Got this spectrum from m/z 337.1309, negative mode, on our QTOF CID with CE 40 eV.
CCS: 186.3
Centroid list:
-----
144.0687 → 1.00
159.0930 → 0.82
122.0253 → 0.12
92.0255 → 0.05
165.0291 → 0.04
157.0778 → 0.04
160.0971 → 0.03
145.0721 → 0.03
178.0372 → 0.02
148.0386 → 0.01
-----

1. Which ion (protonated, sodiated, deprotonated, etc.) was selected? [M-H]-
2. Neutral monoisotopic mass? 338.1379
3. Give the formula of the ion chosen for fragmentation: C18H17N4O3-
4. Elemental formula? C18H18N4O3
5. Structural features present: amide; nitro; benzene ring; imidazole
6. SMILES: Cc1ccc2c(c1)nc(CCNC(=O)c1ccc([N+](=O)[O-])cc1)n2C
